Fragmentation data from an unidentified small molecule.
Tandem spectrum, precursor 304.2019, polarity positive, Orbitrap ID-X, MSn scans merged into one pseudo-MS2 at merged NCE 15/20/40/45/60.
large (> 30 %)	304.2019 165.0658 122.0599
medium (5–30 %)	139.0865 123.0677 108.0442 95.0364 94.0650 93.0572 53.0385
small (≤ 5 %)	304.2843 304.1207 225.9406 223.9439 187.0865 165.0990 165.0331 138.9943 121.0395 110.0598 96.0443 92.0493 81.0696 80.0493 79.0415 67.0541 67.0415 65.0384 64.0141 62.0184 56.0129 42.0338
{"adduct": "[M+H]+", "neutral_mass": "303.1947", "precursor_ion": "C17H26N3O2+", "fragments": "165.0658 C8H9N2O2+; 139.0865 C7H11N2O+; 123.0677 C7H9NO+; 122.0599 C7H8NO+; 108.0442 C6H6NO+; 94.0650 C6H8N+; 93.0572 C6H7N+; 53.0385 C4H5+", "formula": "C17H25N3O2", "groups": "methoxy; urea; pyridine", "smiles": "COc1ccncc1CNC(=O)NC1CC1C1CCCCC1"}
